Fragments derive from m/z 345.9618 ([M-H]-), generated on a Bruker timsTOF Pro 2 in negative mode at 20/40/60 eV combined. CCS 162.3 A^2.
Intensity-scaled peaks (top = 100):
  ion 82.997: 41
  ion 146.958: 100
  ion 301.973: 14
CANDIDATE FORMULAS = C12H10ClNO5S2 (+0.5 ppm), C12H6N5O2PS2 (-2.8 ppm), C13H3ClFN5O2S (+3.1 ppm); 89 CHNOPSFCl formulas within 10 ppm
FORMULA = C12H10ClNO5S2
FRAGMENTS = 301.973 C11H9ClNO3S2-, 146.958 C4H3O2S2-, 82.997 C4H3S-
GROUPS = carboxylic acid, phenol, aniline nitrogen, sulfonamide, benzene ring, thiophene, aryl chloride
SMILES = Cc1cc(Cl)cc(NS(=O)(=O)c2csc(C(=O)O)c2)c1O
